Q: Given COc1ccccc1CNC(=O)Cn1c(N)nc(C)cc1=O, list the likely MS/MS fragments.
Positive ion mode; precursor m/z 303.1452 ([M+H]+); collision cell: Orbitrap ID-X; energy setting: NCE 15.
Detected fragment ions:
Major (30-100%) at m/z 121.0645 [C8H9O+]; 138.0911 [C8H12NO+]; 166.0610 [C7H8N3O2+].
Moderate (5-30%) at m/z 303.1457 [C15H19N4O3+].
